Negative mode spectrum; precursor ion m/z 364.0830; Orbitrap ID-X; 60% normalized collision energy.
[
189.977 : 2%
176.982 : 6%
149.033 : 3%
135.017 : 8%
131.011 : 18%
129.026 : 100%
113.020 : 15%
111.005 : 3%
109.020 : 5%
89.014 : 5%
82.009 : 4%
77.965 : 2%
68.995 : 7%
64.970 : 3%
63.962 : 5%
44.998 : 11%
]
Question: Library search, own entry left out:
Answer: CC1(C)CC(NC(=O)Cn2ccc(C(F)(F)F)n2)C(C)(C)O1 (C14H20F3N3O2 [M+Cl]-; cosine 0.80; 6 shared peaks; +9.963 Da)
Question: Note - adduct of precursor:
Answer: [M-H]-
Question: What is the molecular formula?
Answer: C15H18F3NO4S
Question: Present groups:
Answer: carboxylic acid, sulfonamide, benzene ring, piperidine, aryl fluoride
Question: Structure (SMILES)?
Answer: CC(CC(=O)O)C1CCCN(S(=O)(=O)c2ccc(F)c(F)c2F)C1
